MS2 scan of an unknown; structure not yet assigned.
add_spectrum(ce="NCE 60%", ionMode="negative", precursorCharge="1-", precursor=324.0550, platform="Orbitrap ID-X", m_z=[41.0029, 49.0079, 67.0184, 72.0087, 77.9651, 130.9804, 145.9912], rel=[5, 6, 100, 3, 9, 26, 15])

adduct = [M-H]-
neutral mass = 325.0620
precursor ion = C14H14NO6S-
formula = C14H15NO6S
rdbe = 8
smiles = COc1cccc(CC(NS(=O)(=O)c2ccoc2)C(=O)O)c1
